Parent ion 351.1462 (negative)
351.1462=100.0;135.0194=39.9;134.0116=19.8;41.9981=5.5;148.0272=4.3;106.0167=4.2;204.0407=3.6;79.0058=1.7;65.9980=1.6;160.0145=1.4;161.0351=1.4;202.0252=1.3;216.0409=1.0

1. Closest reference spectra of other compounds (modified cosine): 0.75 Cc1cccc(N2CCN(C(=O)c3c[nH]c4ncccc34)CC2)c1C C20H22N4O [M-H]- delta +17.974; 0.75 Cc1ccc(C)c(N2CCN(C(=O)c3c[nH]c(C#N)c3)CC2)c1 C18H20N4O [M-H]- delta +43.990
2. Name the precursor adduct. [M-H]-
3. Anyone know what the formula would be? C19H20N4O3
4. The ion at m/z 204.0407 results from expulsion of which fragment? C10H13N
5. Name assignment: 5-[4-(2,3-dimethylphenyl)piperazine-1-carbonyl]-2H,3H-[1,3]oxazolo[4,5-b]pyridin-2-one
6. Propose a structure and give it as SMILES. Cc1cccc(N2CCN(C(=O)c3ccc4oc(=O)[nH]c4n3)CC2)c1C
7. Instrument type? Orbitrap ID-X
8. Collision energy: NCE 20/60 merged
